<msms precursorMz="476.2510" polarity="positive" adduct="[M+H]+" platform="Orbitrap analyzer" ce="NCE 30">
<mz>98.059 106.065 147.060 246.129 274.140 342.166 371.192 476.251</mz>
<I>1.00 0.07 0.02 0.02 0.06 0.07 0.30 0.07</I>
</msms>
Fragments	371.192 C22H25F2N2O+; 342.166 C21H22F2NO+; 274.140 C17H18F2N+; 106.065 C7H8N+; 98.059 C5H8NO+
Formula	C29H31F2N3O
Class	Benzenoids > Benzene and substituted derivatives > Diphenylmethanes
Smiles	O=C1NCN(c2ccccc2)C12CCN(CCCC(c1ccc(F)cc1)c1ccc(F)cc1)CC2
Name	Fluspirilene
